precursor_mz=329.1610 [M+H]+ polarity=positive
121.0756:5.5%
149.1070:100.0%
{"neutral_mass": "328.1535", "candidate_formulas": "C17H20N4O3 (+0.6 ppm), C11H26Cl2N6O (-2.4 ppm), C14H21FN4O4 (-2.9 ppm), C16H24O7 (+4.6 ppm); 22 CHNOPSFCl formulas within 5 ppm", "formula": "C17H20N4O3", "fragments": "149.1070 C9H13N2+; 121.0756 C7H9N2+", "smiles": "Cn1nc(CNC(=O)Nc2ccc3c(c2)OCO3)c2c1CCCC2", "instrument": "Orbitrap ID-X", "collision_energy": "NCE 60"}
